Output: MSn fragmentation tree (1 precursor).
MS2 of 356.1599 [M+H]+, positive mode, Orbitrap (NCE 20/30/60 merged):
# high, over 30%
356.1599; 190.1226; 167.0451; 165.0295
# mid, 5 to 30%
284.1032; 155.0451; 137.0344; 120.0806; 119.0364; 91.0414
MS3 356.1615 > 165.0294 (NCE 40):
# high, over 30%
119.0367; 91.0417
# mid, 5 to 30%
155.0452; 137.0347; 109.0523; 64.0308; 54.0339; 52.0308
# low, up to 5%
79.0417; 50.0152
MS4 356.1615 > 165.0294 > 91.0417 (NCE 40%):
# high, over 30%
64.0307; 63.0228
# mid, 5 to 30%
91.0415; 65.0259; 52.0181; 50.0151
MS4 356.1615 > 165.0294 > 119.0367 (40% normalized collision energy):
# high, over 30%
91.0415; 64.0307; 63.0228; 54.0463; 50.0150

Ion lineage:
C19H22N3O4+ -(C12H17NO)-> C7H5N2O3+ -(CNO3)-> C6H5N+
C19H22N3O4+ -(C12H17NO)-> C7H5N2O3+ -(NO2)-> C7H5NO+
- what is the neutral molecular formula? C19H21N3O4
- Compound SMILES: Cc1ncc([N+](=O)[O-])cc1C(=O)N1CC(c2ccccc2)OCC1(C)C
